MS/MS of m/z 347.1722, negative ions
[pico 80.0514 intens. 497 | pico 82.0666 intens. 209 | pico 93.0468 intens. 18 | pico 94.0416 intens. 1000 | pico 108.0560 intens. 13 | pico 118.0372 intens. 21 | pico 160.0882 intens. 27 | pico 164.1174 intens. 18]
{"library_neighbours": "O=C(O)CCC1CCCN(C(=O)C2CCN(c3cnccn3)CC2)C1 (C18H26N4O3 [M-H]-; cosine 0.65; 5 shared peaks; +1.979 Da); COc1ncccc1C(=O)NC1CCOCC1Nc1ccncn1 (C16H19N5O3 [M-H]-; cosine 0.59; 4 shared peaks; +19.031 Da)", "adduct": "[M-H]-", "candidate_formulas": "C17H24N4O4 (-0.8 ppm), C13H28F3N2O3P (+1.5 ppm), C18H25FN4S (+3.1 ppm); 37 CHNOPSFCl formulas within 10 ppm", "formula": "C17H24N4O4", "precursor_ion": "C17H23N4O4-", "fragments": "94.0416 C4H4N3-; 82.0666 C5H8N-; 80.0514 C5H6N-", "smiles": "COCC1(C(=O)O)CCCN1C(=O)C1CCN(c2cnccn2)CC1", "instrument": "Bruker timsTOF Pro 2", "collision_energy": "60 eV", "ccs": "185.2"}
